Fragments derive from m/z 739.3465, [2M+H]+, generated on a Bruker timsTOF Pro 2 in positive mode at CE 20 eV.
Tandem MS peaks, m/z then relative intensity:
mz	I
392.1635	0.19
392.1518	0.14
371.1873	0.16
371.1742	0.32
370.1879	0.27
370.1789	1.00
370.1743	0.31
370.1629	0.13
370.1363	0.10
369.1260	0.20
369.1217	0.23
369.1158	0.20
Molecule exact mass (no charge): 369.1689
What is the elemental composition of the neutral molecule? C20H23N3O4
What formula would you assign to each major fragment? 370.1743 C20H24N3O4+
Which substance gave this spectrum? N-[2-(1,3-dioxaindan-5-yl)-2-methylpropyl]-4-[(carbamoylamino)methyl]benzamide
Resolved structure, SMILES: CC(C)(CNC(=O)c1ccc(CNC(N)=O)cc1)c1ccc2c(c1)OCO2
